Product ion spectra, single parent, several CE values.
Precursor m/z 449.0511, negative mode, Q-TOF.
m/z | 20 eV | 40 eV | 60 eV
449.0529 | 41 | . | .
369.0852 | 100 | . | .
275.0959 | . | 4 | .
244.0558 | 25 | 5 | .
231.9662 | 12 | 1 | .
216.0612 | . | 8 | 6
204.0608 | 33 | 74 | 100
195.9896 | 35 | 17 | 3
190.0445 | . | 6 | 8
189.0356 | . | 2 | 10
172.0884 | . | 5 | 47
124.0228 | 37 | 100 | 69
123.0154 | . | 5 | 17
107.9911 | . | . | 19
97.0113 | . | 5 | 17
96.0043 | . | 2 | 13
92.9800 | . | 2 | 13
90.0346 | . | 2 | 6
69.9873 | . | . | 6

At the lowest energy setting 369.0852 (C18H17N4OS2-) is the base peak; at the highest, 204.0608 (C10H10N3S-) is.
Name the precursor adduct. [M-H]-. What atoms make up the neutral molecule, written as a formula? C19H19ClN4O3S2. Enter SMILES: Cc1ccc(-c2nnc(SCC(=O)N(C)Cc3ccc(Cl)s3)n2CC(=O)O)cc1.
